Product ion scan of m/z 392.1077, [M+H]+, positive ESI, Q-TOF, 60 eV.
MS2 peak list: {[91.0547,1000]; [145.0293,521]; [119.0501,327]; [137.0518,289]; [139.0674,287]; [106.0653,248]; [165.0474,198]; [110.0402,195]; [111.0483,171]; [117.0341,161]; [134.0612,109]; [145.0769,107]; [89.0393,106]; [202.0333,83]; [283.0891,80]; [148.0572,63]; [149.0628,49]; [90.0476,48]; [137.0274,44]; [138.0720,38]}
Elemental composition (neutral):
C18H18FN3O4S
Best-matching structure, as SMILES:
C(N)(=O)c1ccc(CC(=O)Nc2cc(N3CCCS3(=O)=O)ccc2F)cc1
